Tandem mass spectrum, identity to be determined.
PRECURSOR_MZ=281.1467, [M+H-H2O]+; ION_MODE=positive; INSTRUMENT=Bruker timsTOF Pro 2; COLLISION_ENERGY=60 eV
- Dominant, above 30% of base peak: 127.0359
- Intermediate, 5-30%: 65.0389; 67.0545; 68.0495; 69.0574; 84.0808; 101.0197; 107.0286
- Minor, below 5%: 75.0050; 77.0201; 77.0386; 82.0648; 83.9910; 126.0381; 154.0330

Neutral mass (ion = [M+H-H2O]+): 281.1467 + 17.0033 = 298.1500 Da.
Within 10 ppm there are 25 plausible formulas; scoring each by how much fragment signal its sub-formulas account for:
C10H18N8O3 -0.7 ppm, 94%
C15H20F2N2O2 +2.4 ppm, 98%
C8H17F3N8O +7.5 ppm, 94%
C10H23FN4O3S +8.4 ppm, 94%
Discriminating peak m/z 107.0286: C15H20F2N2O2 explains as C7H4F+; C10H18N8O3 has no candidate.
best_formula=C15H20F2N2O2 ppm_error=+2.4 rdbe=6
Candidate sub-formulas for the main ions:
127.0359 C7H5F2+, loss of C8H14N2O
107.0286 C7H4F+, loss of C8H15FN2O
84.0808 C5H10N+, loss of C10H9F2NO
69.0574 C4H7N+, loss of C11H12F2NO
67.0545 C5H7+, loss of C10H12F2N2O
Best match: CC(CNC(=O)NCC(O)C1CC1)c1ccc(F)c(F)c1 [C15H20F2N2O2]
